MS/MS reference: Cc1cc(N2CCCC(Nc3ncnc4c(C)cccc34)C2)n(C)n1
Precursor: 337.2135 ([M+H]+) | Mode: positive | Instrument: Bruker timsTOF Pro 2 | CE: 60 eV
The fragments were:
**INTENSE, over 30%** 83.0606; 109.0765; 110.0721; 122.0717; 124.0871; 178.1344; 184.0877
**MODERATE, 5 to 30%** 95.0606; 134.0971; 143.0606; 150.1030
